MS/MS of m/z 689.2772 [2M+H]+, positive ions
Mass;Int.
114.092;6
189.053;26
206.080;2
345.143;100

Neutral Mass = 344.1348
Formula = C16H19F3N2O3
Groups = urea; benzene ring; trifluoromethyl
Smiles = c1cccc(OCC(F)(F)F)c1CNC(=O)NC1CC2CCC1O2
Name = 3-[(1S,2R,4R)-7-oxabicyclo[2.2.1]heptan-2-yl]-1-{[2-(2,2,2-trifluoroethoxy)phenyl]methyl}urea
Instrument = Bruker timsTOF Pro 2
Collision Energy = stepped 20/40/60 eV
Ccs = 251.3
